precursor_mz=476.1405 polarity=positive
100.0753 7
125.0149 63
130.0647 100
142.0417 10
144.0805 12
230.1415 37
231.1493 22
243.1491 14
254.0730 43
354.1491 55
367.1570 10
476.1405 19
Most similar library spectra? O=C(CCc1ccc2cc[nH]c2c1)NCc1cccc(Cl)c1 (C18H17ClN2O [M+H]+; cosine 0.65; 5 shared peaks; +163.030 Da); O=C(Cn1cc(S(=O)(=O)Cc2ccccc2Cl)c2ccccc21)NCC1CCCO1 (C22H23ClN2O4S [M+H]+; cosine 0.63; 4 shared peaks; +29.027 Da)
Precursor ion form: [M+H]+
Candidate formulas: C29H18FN3O3 (0.0 ppm), C23H26ClN3O4S (-0.1 ppm), C16H26FNO14 (-1.1 ppm), C15H26N9O3PS2 (-1.1 ppm), C19H29Cl2F2NO6 (-1.6 ppm); 171 CHNOPSFCl formulas within 5 ppm
So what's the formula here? C23H26ClN3O4S
Signature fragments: 125.0149 = chlorobenzyl
Best-matching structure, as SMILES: c12ccccc1c(S(=O)(=O)CC(=O)NCc1ccccc1Cl)cn2CC(=O)N(CC)CC
Instrument: Orbitrap ID-X
CE: NCE 20/30/60 merged
